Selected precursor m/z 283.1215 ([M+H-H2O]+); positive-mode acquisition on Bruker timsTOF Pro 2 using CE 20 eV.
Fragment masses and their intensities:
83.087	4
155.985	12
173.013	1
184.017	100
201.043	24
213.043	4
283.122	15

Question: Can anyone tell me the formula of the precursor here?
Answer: C14H20ClN2O2+
Question: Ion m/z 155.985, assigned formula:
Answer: C6H3ClNO2+
Question: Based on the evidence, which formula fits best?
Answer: C14H21ClN2O3
Question: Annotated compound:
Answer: 5-chloro-6-ethoxy-N-(2-hydroxy-2,3-dimethylbutyl)pyridine-3-carboxamide
Question: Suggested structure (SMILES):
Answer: O(CC)c1ncc(C(=O)NCC(C)(O)C(C)C)cc1Cl
